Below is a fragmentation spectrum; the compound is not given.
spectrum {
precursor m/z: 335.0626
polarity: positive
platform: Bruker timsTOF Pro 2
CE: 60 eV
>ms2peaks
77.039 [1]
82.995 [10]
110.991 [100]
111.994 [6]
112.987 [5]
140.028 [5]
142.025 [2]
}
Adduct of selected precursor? [M+H]+. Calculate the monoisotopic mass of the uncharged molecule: 334.0543. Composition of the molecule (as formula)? C16H15ClN2O2S. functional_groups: amide; lactam; benzene ring; thiophene; aryl chloride. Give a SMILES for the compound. CN(C(=O)c1cccs1)C1CCN(c2ccccc2Cl)C1=O.
